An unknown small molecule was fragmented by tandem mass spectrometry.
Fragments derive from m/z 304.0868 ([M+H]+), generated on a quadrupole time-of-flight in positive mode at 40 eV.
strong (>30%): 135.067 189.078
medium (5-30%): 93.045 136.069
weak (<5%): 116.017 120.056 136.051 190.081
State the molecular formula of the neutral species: C13H13N5O2S. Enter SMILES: Cc1cnc(-c2noc(CCn3c(C)csc3=O)n2)nc1.
